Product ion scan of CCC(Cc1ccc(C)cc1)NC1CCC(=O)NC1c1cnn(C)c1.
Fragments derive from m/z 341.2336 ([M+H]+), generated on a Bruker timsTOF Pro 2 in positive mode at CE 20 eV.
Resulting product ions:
strong (>30%): 105.0701 [C8H9+] 178.0979 [C9H12N3O+] 341.2340 [C20H29N4O+]
medium (5-30%): 147.1172 [C11H15+] 195.1238 [C9H15N4O+] 282.1965 [C18H24N3+] 324.2075 [C20H26N3O+]
weak (<5%): 259.1810 [C16H23N2O+] 270.1986 [C17H24N3+]
